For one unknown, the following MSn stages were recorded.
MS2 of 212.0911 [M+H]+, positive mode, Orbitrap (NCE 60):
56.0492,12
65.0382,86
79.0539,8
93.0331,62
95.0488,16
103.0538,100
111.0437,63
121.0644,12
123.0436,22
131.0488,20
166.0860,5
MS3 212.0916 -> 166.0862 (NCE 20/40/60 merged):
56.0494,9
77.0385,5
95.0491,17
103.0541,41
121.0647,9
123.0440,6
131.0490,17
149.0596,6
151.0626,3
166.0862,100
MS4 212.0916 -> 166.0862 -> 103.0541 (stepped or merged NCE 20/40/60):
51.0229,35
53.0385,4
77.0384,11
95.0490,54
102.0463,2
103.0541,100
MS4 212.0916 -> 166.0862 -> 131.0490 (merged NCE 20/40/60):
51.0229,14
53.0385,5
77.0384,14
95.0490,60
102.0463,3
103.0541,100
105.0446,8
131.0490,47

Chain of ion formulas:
C10H14NO4+ -(CH2O2)-> C9H12NO2+ -(CH5NO2)-> C8H7+
C10H14NO4+ -(CH2O2)-> C9H12NO2+ -(H5NO)-> C9H7O+
formula: C10H13NO4
name: methyldopa
smiles: c1c(CC(C)(N)C(=O)O)ccc(O)c1O
